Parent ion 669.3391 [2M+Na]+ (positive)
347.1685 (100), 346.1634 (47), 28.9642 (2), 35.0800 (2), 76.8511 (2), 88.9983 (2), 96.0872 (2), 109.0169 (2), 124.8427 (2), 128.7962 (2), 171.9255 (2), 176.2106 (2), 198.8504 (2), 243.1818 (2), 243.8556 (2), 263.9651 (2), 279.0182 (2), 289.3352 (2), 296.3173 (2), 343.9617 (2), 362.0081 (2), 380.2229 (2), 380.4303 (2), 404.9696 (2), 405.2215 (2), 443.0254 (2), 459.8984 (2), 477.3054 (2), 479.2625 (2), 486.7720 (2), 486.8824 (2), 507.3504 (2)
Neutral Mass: 323.1746
Formula: C18H21N5O
Fragments: 346.1634 C18H21N5NaO+
Smiles: c1cc(N2CC(C)CC2c2cccc(OC)c2)nn2nc(C)nc12
Instrument: Bruker timsTOF Pro 2
Collision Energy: 60 eV
Ccs: 241.6
